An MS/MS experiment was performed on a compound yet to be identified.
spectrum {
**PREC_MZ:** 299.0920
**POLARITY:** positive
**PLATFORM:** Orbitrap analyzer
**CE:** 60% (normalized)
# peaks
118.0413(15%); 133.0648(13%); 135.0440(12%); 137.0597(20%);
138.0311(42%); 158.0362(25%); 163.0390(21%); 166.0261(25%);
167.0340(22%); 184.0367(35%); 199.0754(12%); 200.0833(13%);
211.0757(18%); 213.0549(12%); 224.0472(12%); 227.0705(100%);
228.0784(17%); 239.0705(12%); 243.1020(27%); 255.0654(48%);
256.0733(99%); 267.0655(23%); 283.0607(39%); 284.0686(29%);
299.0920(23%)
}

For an [M+H]+ ion, the uncharged species has mass 299.0920 - 1.0073 = 298.0847 Da.
Entry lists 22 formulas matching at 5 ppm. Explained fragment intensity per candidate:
C10H14N6O3S -0.3 ppm, 96%
C8H16FN4O5P +1.6 ppm, 95%
C17H14O5 +2.0 ppm, 100%
C15H16F2O2S +2.7 ppm, 97%
C12H15ClN4O3 +4.9 ppm, 81%
Tied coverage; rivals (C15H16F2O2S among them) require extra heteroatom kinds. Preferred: C17H14O5, +2.0 ppm, RDBE 11.
Top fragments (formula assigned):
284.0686 C16H12O5+, loss of a methyl radical (CH3)
283.0607 C16H11O5+, loss of CH4
267.0655 C16H11O4+, loss of methanol (CH4O)
256.0733 C15H12O4+, loss of C2H3O
255.0654 C15H11O4+, loss of C2H4O
227.0705 C14H11O3+, loss of C3H4O2
158.0362 C10H6O2+, loss of C7H9O3
Thus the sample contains 5-Hydroxy-4',7-dimethoxyisoflavone (C17H14O5), drawn as COc1ccc(-c2coc3cc(OC)cc(O)c3c2=O)cc1.
Class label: Phenylpropanoids and polyketides / Isoflavonoids
